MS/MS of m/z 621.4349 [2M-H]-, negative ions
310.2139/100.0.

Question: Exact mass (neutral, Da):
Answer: 311.2209
Question: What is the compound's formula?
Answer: C16H29N3O3
Question: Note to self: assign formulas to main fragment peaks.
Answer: 310.2139 C16H28N3O3-
Question: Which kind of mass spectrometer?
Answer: Bruker timsTOF Pro 2
Question: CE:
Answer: 20 eV
Question: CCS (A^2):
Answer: 251.4
